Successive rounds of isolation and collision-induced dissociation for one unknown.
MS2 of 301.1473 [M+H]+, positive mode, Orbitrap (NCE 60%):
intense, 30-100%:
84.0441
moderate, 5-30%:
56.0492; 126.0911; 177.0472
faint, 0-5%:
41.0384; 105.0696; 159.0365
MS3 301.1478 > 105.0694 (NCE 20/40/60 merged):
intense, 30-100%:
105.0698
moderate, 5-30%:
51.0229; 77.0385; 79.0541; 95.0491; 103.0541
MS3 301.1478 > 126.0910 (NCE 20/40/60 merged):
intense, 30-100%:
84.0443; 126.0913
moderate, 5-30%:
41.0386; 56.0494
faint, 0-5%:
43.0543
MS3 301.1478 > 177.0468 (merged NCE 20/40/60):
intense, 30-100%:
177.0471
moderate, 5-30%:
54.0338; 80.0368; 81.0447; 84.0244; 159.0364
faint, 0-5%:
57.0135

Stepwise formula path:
C13H19F2N4O2+ -(C6H7F2N3O)-> C7H12NO+
Formula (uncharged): C13H18F2N4O2. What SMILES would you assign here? CC(C)N1CC(NC(=O)c2cc(C(F)F)n(C)n2)CC1=O.
